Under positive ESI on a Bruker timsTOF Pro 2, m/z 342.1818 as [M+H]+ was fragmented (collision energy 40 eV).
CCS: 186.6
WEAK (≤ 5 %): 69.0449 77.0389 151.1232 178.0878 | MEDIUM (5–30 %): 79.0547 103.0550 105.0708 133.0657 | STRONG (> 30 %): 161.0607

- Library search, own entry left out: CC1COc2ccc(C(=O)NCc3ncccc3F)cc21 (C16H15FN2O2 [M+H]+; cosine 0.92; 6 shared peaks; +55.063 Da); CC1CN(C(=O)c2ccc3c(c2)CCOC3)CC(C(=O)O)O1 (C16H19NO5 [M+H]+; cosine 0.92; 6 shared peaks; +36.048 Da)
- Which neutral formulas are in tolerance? C19H23N3O3 (+1.7 ppm), C17H25F2N3S (+2.3 ppm), C9H21F2N9O3 (+2.9 ppm); 40 CHNOPSFCl formulas within 10 ppm
- Determine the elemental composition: C19H23N3O3
- What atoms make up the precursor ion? C19H24N3O3+
- Rings/DBs: 10
- Proposed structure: c1(C(=O)NC2CC(Cn3cccn3)CC2O)cccc2c1COCC2
